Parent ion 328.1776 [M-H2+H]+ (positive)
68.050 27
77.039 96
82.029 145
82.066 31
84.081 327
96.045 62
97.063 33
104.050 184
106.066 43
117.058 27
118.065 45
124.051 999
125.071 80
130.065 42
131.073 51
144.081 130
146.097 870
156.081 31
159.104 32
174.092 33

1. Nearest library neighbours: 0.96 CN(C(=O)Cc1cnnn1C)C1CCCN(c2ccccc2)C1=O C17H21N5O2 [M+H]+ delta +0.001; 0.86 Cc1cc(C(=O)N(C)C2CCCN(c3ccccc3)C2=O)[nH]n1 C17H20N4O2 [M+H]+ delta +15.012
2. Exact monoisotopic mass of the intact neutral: 329.1852
3. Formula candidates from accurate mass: C12H26F3N5S (-0.4 ppm), C17H23N5O2 (+2.4 ppm), C14H27N5O2S (-7.8 ppm), C10H28FN7S2 (+8.5 ppm); 27 CHNOPSFCl formulas within 10 ppm
4. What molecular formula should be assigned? C17H23N5O2
5. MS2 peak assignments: 146.097 C10H12N+; 124.051 C5H6N3O+; 104.050 C7H6N+; 84.081 C5H10N+; 82.029 C4H4NO+
6. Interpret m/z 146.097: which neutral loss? C7H10N4O2
7. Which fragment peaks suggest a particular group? 77.039 = phenyl
8. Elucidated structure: Cc1ccccc1CNC(=O)CN1CCC(O)(Cn2ccnn2)C1
9. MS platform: Bruker timsTOF Pro 2
10. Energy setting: 60 eV
11. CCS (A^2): 178.1
